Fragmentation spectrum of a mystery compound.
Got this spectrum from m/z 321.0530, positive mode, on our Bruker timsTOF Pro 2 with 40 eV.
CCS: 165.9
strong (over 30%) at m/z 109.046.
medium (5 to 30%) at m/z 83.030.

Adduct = [M+H]+
Formula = C15H13FN2OS2
Smiles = CCn1c(SCc2cccc(F)c2)nc2ccsc2c1=O
